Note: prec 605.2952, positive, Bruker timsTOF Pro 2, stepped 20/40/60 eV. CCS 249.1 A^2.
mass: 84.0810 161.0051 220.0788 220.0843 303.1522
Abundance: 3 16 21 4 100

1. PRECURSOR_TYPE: [2M+H]+
2. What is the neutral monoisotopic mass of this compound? 302.1453
3. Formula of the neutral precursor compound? C17H22N2OS
4. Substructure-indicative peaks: 84.0810 = tetrahydropyridinium (piperidine type)
5. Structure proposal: c1(C(=O)N(CCC)C2CCNCC2)ccc2sccc2c1
